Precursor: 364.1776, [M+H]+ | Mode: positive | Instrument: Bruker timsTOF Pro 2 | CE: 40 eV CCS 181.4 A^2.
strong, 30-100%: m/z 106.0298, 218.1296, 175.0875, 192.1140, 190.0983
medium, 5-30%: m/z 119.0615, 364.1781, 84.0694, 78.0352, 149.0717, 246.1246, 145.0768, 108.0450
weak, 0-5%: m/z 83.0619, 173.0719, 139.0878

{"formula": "C20H21N5O2", "smiles": "CC(C(=O)N1CCN(C(=O)c2cccnc2)CC1)n1cnc2ccccc21"}
